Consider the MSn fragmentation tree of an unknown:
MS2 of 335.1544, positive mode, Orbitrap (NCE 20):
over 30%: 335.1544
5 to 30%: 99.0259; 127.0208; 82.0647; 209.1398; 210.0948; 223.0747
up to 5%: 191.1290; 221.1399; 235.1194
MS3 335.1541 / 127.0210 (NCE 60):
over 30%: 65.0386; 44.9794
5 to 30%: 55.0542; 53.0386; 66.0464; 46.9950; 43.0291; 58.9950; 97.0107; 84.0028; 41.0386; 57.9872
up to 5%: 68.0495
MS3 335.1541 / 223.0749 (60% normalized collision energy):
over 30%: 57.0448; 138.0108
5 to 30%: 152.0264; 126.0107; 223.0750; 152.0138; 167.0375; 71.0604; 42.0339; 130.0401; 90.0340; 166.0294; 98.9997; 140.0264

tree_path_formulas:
C16H23N4O2S+, minus C10H16N4O gives C6H7OS+
Adduct	[M+H]+
Formula	C16H22N4O2S
Smiles	O=C(N1CCC(n2nc(C3CC3)[nH]c2=O)CC1)C12CSC(C1)C2
